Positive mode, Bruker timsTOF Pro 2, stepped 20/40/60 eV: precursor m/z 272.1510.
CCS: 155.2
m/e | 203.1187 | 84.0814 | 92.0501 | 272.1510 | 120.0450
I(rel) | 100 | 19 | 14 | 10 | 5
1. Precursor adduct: [M+H]+
2. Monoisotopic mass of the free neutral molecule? 271.1433
3. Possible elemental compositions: C14H17N5O (+1.5 ppm), C11H18FN5O2 (-2.7 ppm), C12H22N3O2P (-4.6 ppm), C9H23FN3O3P (-8.8 ppm); 14 CHNOPSFCl formulas within 10 ppm
4. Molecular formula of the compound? C14H17N5O
5. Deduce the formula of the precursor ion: C14H18N5O+
6. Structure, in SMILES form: O=C(Cc1cccnc1)N1CCCC1Cn1ccnn1
7. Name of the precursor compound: 2-(pyridin-3-yl)-1-[(2S)-2-[(1H-1,2,3-triazol-1-yl)methyl]pyrrolidin-1-yl]ethan-1-one
